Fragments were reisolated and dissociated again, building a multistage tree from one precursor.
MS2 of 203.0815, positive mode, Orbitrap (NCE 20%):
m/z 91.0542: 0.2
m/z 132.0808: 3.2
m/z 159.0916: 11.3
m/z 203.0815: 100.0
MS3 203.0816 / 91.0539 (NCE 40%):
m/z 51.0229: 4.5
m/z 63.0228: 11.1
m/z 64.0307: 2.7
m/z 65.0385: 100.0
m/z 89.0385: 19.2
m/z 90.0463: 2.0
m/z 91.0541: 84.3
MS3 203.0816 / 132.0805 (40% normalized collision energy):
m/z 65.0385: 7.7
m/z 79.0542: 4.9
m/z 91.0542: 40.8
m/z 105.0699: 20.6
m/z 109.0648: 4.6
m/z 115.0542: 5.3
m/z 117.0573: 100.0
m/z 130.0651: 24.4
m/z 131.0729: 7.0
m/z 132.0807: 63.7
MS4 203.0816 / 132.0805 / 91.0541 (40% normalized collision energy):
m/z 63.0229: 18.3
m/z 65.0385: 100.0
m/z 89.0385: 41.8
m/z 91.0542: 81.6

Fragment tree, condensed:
C11H11N2O2+, minus C4H4N2O2 gives C7H7+
1. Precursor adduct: [M+H]+
2. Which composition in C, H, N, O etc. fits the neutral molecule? C11H10N2O2
3. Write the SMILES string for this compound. Cc1cc(C(=O)O)ccc1-n1cccn1
